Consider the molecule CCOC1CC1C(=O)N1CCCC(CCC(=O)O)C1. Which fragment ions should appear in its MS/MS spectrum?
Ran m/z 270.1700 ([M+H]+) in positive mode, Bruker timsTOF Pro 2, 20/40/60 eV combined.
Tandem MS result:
270.170 [52] C14H24NO4+
224.129 [100] C12H18NO3+
196.134 [37] C11H18NO2+
158.118 [21] C8H16NO2+
156.102 [6] C8H14NO2+
140.107 [72] C8H14NO+
136.112 [28] C9H14N+
113.060 [11] C6H9O2+
108.081 [6] C7H10N+
96.081 [52] C6H10N+
95.086 [7] C7H11+
94.066 [5] C6H8N+
85.029 [96] C4H5O2+
81.070 [8] C6H9+
79.055 [7] C6H7+
77.038 [5] C6H5+
CCS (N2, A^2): 161.9
